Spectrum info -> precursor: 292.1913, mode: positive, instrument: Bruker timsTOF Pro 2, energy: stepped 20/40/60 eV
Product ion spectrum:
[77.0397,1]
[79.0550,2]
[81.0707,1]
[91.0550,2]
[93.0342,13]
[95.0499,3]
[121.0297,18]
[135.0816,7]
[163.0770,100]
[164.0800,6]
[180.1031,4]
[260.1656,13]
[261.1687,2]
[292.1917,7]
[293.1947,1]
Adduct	[M+H]+
Candidate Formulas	C17H25NO3 (+2.0 ppm), C11H26N5O2P (+5.5 ppm), C15H22FN5 (-6.5 ppm); 9 CHNOPSFCl formulas within 10 ppm
Formula	C17H25NO3
Smiles	CCCOc1cccc(C(=O)NCC2(COC)CCC2)c1
